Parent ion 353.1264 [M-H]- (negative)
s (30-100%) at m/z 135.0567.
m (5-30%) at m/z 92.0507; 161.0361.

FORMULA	C18H18N4O4
SMILES	CC(=O)N(CC(=O)Nc1cccc(C(=O)NC(N)=O)c1)c1ccccc1
INSTRUMENT	Bruker timsTOF Pro 2
COLLISION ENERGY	60 eV
CCS	189.8
